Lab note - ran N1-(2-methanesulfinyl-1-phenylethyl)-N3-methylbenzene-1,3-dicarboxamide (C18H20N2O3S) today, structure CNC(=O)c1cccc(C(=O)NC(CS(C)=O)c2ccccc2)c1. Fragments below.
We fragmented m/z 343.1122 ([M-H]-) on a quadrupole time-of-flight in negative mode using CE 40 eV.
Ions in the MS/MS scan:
279.115 (8), 264.092 (11), 248.077 (4), 222.093 (16), 222.087 (5), 207.072 (10), 177.065 (10), 176.070 (35), 148.077 (5), 144.044 (26), 134.063 (10), 130.030 (5), 119.054 (21), 119.050 (100)
CCS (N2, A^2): 188.7
